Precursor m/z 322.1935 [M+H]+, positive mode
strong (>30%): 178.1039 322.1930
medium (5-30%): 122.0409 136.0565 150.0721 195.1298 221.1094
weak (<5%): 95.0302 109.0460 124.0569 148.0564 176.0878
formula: C17H24FN3O2
fragments: 221.1094 C12H14FN2O+; 195.1298 C11H16FN2+; 178.1039 C11H13FN+; 176.0878 C11H11FN+; 150.0721 C9H9FN+; 136.0565 C8H7FN+; 124.0569 C7H7FN+; 122.0409 C7H5FN+
smiles: CC1(NC(=O)NC2CCCN(c3ccccc3F)C2)CCOC1
instrument: Bruker timsTOF Pro 2
collision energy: 20/40/60 eV combined
ccs: 173.7
